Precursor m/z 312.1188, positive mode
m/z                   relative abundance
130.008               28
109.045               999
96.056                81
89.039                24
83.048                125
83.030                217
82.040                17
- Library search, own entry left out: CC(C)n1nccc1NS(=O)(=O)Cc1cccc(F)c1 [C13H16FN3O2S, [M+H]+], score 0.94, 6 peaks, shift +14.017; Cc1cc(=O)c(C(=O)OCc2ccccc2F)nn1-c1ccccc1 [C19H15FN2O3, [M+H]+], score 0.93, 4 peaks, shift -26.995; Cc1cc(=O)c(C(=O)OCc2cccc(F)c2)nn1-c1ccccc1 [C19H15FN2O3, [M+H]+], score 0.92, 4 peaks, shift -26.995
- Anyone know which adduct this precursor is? [M+H]+
- What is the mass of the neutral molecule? 311.1104
- Which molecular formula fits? C14H18FN3O2S
- Can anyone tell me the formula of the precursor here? C14H19FN3O2S+
- MS2 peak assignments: 109.045 C7H6F+, 96.056 C4H6N3+
- Name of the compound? 1-(3-fluorophenyl)-N-[1-(2-methylpropyl)-1H-pyrazol-5-yl]methanesulfonamide
- Molecular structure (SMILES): CC(C)Cn1nccc1NS(=O)(=O)Cc1cccc(F)c1
- MS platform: Bruker timsTOF Pro 2
- CE: 60 eV
- Collision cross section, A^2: 165.6
